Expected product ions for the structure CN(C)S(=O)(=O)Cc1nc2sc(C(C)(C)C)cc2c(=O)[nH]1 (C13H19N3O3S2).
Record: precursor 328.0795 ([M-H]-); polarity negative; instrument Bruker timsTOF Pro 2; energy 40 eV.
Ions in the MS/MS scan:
(164.017 3);(165.026 4);(180.049 44);(205.044 12);(220.063 65);(221.074 10);(235.055 100);(328.081 6)
